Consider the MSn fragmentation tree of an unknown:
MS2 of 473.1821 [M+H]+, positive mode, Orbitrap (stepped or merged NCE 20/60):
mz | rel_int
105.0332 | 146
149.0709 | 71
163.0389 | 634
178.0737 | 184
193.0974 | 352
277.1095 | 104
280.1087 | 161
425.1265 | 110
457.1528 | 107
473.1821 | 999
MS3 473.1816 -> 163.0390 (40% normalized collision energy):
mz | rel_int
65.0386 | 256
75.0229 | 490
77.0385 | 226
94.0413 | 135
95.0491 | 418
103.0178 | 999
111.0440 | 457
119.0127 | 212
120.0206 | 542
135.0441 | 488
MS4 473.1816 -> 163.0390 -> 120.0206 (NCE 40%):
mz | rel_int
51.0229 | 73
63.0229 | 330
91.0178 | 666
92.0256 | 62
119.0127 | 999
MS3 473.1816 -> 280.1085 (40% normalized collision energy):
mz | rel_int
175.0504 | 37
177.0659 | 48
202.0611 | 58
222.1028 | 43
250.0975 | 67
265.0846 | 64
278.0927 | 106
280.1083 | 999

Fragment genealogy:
C26H25N4O5+ -(C17H18N4O2)-> C9H7O3+ -(C2H3O)-> C7H4O2+
C26H25N4O5+ -(C10H11NO3)-> C16H14N3O2+
FORMULA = C26H24N4O5
CLASS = Benzene and substituted derivatives / Anilides
NAME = Lotamilast
SMILES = CNc1nc(-c2cccc(NC(=O)c3ccc(C(=O)OC)cc3)c2)c2cc(OC)c(OC)cc2n1
